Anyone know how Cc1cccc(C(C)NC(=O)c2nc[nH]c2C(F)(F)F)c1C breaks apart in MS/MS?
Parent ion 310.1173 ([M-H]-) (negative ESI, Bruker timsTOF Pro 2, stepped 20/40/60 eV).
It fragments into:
135.0175=0.12 = C4H2F3N2-
138.0110=0.19 = C5HFN3O-
234.0684=0.06
235.0755=0.27
250.0992=0.27 = C15H12N3O-
270.1057=0.14 = C15H13FN3O-
290.1118=0.34 = C15H14F2N3O-
310.1175=1.00 = C15H15F3N3O-
Collision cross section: 173.7
